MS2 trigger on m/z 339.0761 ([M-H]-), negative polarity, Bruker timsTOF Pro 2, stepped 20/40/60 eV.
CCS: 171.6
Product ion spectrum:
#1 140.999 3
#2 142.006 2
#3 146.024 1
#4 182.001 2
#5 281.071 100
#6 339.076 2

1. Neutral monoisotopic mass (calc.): 340.0826
2. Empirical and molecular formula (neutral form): C15H17ClN2O5
3. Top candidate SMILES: O=C(O)COc1ccc(NC(=O)CN2CCCCC2=O)cc1Cl
